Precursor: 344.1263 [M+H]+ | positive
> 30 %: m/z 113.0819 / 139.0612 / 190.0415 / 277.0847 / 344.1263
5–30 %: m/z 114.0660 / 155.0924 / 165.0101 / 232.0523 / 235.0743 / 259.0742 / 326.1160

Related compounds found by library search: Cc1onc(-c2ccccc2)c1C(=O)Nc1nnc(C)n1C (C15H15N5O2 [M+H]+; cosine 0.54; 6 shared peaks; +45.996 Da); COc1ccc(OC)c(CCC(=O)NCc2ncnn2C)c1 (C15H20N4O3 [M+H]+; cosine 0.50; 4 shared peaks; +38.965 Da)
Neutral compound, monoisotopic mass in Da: 343.1200
Formulas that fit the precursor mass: C15H14FN7O2 (-0.8 ppm), C12H18ClF4N5 (+1.0 ppm), C16H22ClNO5 (+1.1 ppm), C17H18ClN5O (-2.8 ppm); 35 CHNOPSFCl formulas within 5 ppm
Anyone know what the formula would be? C17H18ClN5O
Deduced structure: Cn1cnc(CNC(=O)CC(c2ccc(Cl)cc2)n2cccc2)n1
Instrument: Orbitrap ID-X
Collision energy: NCE 15%
